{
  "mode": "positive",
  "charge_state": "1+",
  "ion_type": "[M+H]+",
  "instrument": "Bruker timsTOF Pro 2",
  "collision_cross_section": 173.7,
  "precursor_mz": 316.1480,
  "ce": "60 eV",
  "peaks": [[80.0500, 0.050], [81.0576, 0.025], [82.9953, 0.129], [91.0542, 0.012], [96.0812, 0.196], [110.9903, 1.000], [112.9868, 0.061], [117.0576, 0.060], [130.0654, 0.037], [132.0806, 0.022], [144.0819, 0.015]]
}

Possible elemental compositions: C17H21N3OS (+0.6 ppm), C9H25N5O3S2 (+2.7 ppm), C14H19F2N3O3 (+4.0 ppm), C22H18FN (-5.1 ppm), C16H26ClNOS (-5.2 ppm); 35 CHNOPSFCl formulas within 10 ppm. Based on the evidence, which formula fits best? C17H21N3OS. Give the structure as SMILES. CN(CC1CCN(C)C1c1cccnc1)C(=O)c1ccsc1. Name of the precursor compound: N-methyl-N-{[(2R,3S)-1-methyl-2-(pyridin-3-yl)pyrrolidin-3-yl]methyl}thiophene-3-carboxamide.
